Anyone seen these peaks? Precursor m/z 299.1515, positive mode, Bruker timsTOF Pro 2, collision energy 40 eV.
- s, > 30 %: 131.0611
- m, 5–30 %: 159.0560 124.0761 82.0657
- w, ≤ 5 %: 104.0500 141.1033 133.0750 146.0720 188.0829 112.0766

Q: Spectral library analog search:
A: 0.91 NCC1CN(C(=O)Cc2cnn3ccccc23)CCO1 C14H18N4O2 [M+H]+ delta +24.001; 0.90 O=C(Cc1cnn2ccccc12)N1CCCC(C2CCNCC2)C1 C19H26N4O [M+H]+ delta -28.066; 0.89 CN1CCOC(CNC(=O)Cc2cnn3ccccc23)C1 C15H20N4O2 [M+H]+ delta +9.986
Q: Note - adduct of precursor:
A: [M+H]+
Q: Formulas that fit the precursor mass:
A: C13H27FO2S2 (+1.9 ppm), C16H18N4O2 (+4.2 ppm), C12H23FO7 (+4.8 ppm), C11H19ClN8 (+7.1 ppm), C9H15FN10O (+9.4 ppm); 29 CHNOPSFCl formulas within 10 ppm
Q: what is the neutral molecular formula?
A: C16H18N4O2
Q: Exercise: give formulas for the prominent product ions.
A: 159.0560 C9H7N2O+; 131.0611 C8H7N2+; 124.0761 C7H10NO+; 104.0500 C7H6N+; 82.0657 C5H8N+
Q: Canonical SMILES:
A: Cc1noc(C)c1CCNC(=O)Cc1c[nH]c2ncccc12
